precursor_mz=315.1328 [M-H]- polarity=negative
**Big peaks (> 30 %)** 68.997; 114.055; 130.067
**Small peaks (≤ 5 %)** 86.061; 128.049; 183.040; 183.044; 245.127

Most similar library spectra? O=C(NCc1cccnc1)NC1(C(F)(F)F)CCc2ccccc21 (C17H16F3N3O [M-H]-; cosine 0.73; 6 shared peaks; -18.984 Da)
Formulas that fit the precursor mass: C15H19F3N2O2 (+0.7 ppm), C9H21FN4O7 (+2.1 ppm), C13H24F3O3P (-4.6 ppm), C12H20N4O6 (+5.7 ppm), C21H17FN2 (+7.9 ppm); 44 CHNOPSFCl formulas within 10 ppm
So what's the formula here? C15H19F3N2O2
Enter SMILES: CCC(CO)NC(=O)NC1(C(F)(F)F)CCc2ccccc21
MS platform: Bruker timsTOF Pro 2
Energy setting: 40 eV
Collision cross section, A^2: 168.1
